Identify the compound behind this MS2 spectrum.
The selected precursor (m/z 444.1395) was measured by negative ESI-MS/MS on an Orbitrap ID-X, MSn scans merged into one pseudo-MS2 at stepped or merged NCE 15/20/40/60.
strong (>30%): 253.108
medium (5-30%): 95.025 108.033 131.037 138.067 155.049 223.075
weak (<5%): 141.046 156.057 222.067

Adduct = [M-H]-
Neutral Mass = 445.1474
Precursor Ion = C20H17F3N7O2-
Formula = C20H18F3N7O2
Rdbe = 14
Groups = secondary amine; benzene ring; indole; pyrazole; pyrimidine; trifluoromethyl
Name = Acrizanib
Smiles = CNCc1cc(Oc2ccc3c(ccn3C(=O)Nc3cc(C(F)(F)F)n(C)n3)c2)ncn1
